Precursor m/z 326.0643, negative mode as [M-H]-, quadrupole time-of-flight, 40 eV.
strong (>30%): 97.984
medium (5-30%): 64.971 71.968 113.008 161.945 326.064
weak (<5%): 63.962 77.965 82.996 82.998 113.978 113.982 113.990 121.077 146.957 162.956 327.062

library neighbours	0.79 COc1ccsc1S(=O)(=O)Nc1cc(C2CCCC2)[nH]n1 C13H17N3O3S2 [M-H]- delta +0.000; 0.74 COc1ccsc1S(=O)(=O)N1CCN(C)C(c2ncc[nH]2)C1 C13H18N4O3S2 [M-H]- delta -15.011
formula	C13H17N3O3S2
smiles	COc1ccsc1S(=O)(=O)NCC1CCc2nccn2C1
